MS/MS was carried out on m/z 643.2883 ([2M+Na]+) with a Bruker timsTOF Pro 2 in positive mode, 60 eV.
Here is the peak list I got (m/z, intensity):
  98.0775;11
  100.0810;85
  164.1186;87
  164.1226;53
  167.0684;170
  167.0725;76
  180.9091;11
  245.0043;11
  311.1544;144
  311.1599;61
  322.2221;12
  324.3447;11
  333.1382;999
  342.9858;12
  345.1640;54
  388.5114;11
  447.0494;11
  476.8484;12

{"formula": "C16H20F2N2O2", "fragments": "333.1382 C16H20F2N2NaO2+", "smiles": "CN1CCOC(C(=O)NCC2(c3ccc(F)cc3F)CC2)C1"}
